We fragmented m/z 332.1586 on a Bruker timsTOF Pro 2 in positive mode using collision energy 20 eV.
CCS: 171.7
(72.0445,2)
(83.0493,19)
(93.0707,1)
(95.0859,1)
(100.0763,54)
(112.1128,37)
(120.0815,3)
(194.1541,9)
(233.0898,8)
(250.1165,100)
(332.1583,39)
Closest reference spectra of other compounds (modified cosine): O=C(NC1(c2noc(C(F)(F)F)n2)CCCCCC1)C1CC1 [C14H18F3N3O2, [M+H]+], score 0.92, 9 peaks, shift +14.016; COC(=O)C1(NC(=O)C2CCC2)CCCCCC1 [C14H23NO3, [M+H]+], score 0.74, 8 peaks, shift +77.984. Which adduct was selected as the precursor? [M+H]+. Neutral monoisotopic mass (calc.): 331.1508. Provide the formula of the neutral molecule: C15H20F3N3O2. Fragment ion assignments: 250.1165 C10H15F3N3O+; 233.0898 C10H12F3N2O+; 194.1541 C12H20NO+; 112.1128 C7H14N+; 100.0763 C5H10NO+; 83.0493 C5H7O+. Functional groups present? amide, trifluoromethyl. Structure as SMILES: o1nc(C2(NC(=O)C3CCC3)CCCCCC2)nc1C(F)(F)F.
